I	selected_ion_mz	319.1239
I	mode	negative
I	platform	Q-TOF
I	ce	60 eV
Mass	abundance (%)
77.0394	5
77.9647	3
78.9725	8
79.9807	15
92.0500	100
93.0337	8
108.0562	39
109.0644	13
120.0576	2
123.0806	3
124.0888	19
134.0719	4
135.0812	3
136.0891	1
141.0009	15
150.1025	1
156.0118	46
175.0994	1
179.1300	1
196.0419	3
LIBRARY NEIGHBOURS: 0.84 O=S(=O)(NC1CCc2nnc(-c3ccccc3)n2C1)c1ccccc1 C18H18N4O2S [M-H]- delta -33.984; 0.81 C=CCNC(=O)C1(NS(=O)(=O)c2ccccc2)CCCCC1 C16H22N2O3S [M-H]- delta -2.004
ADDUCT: [M-H]-
CANDIDATE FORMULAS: C15H20N4O2S (+1.5 ppm), C14H25ClN2O2S (-4.2 ppm), C16H21N2O3P (+6.9 ppm), C14H25Cl2F3 (+8.2 ppm); 49 CHNOPSFCl formulas within 10 ppm
FORMULA: C15H20N4O2S
SMILES: CC(C)c1nnc2n1CC(NS(=O)(=O)c1ccccc1)CC2
